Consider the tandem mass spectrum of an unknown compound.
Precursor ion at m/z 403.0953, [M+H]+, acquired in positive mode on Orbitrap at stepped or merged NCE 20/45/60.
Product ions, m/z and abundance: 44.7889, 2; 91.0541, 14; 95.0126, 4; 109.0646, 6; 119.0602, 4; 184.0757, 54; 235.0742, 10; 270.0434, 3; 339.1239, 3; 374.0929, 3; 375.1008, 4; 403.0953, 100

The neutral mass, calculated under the [M+H]+ assumption, is 403.0953 - 1.0073 = 402.0880 Da.
110 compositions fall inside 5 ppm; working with C22H15ClN4O2 (-0.8 ppm; RDBE 17).
Reading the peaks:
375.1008 C21H16ClN4O+, loss of carbon monoxide (CO)
339.1239 C21H15N4O+, loss of CHClO
91.0541 C7H7+, loss of C15H9ClN4O2
Pieces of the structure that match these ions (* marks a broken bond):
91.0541 *c1cccc(C)c1
Everything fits Cc1cccc(-n2c(-c3ccco3)nc3c(cnn3-c3ccccc3Cl)c2=O)c1, a C22H15ClN4O2 molecule.
